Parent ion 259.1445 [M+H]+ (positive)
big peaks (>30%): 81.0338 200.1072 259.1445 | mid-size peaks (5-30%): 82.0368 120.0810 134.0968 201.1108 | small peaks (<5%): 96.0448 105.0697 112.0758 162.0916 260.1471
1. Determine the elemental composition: C15H18N2O2
2. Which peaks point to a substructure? 120.0810 = phenylalanine immonium
3. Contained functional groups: amide; primary amine; benzene ring; furan
4. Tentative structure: c1coc(CN(C)C(=O)C(N)Cc2ccccc2)c1
5. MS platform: Bruker timsTOF Pro 2
6. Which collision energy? 20 eV
7. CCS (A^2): 159.9
